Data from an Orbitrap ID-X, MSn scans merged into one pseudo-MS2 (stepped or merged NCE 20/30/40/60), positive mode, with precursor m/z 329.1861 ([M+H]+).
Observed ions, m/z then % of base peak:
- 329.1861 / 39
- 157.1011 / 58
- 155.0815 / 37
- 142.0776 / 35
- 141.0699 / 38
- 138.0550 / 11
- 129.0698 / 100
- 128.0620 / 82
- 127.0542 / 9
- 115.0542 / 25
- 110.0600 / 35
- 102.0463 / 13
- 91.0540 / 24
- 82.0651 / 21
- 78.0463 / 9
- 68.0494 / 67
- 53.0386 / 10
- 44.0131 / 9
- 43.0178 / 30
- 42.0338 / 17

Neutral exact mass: 328.1787. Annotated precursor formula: C19H25N2O3+. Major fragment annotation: 157.1011 C12H13+; 155.0815 C7H11N2O2+; 142.0776 C11H10+; 141.0699 C11H9+; 129.0698 C10H9+; 128.0620 C10H8+; 110.0600 C6H8NO+; 68.0494 C4H6N+. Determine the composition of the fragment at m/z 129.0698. C10H9+. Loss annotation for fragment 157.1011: C7H12N2O3. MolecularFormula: C19H24N2O3. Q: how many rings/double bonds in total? 9. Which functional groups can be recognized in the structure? amide, benzene ring. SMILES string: Cc1noc(C)c1CC(=O)NCC1(c2ccccc2)CCOCC1.
